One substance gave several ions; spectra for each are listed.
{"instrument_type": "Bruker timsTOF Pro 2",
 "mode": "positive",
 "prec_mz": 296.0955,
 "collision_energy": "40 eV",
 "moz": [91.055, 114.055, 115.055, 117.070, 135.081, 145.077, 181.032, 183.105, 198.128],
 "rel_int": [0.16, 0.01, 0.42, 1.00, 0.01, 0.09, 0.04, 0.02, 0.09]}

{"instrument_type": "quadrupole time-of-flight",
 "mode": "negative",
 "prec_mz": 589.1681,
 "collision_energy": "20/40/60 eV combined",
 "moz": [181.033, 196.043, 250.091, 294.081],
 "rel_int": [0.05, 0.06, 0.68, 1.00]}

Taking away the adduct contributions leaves 295.0882 from 296.0955 as [M+H]+, 295.0877 from 589.1681 as [2M-H]-.
Q: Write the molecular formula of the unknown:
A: C14H17NO4S
Q: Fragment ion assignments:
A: from the [M+H]+ precursor, 181.032 C9H9O2S+, 117.070 C9H9+, 115.055 C9H7+, 91.055 C7H7+
Q: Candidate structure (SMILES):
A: O=C(O)C1CCN(S(=O)(=O)c2ccc3c(c2)CCC3)C1
